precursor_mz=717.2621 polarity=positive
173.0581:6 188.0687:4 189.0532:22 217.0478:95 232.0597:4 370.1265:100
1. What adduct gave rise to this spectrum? [2M+Na]+
2. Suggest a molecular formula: C18H21NO6
3. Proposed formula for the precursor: C36H42N2NaO12+
4. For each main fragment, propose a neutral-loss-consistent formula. 370.1265 C18H21NNaO6+, 217.0478 C10H10NaO4+, 189.0532 C9H10NaO3+
5. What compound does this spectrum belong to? 2-(2,4-dimethoxyphenyl)-2-[(5-ethyl-3-methylfuran-2-yl)formamido]acetic acid
6. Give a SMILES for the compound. CCc1cc(C)c(C(=O)NC(C(=O)O)c2ccc(OC)cc2OC)o1
7. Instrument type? Bruker timsTOF Pro 2
8. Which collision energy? 20/40/60 eV combined
9. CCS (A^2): 271.0
